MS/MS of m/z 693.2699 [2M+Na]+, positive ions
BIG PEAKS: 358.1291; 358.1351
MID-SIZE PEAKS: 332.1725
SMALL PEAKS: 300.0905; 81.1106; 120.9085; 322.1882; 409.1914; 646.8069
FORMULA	C17H22ClN3O2
SMILES	c1c(CN2CCCC(c3nnc(C)o3)C2C)ccc(OC)c1Cl
INSTRUMENT	Bruker timsTOF Pro 2
COLLISION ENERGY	40 eV
CCS	240.2
